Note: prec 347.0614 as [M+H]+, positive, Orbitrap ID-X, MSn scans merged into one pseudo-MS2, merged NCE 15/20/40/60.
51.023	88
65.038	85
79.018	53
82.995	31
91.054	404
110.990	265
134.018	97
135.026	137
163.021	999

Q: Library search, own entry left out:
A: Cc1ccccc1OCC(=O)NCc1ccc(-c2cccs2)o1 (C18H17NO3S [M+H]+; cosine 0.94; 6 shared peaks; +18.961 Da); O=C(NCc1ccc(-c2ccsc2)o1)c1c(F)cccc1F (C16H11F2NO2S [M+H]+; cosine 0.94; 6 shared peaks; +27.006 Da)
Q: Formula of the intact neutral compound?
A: C17H15ClN2O2S
Q: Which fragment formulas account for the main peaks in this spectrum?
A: 163.021 C9H7OS+; 135.026 C8H7S+; 134.018 C8H6S+; 91.054 C7H7+; 51.023 C4H3+
Q: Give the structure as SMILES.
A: O=C(NCc1ccc(Cl)cc1)NCc1ccc(-c2ccsc2)o1
